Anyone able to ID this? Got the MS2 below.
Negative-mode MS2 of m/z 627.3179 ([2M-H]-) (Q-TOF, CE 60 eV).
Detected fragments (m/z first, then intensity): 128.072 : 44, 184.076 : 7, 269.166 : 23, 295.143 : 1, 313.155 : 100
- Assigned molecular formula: C18H22N2O3
- What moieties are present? carboxylic acid; amide; benzene ring; indole; piperidine
- SMILES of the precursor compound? C(=O)(CCCc1c[nH]c2ccccc12)N1CCC(C(=O)O)CC1
